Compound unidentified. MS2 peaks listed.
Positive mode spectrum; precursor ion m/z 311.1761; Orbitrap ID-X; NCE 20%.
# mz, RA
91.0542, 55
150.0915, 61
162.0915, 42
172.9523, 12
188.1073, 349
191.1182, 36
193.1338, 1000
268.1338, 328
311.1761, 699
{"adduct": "[M+H]+", "formula": "C19H22N2O2", "smiles": "COc1ccccc1N1CCN(C(=O)Cc2ccccc2)CC1", "name": "PTGR2-IN-1"}
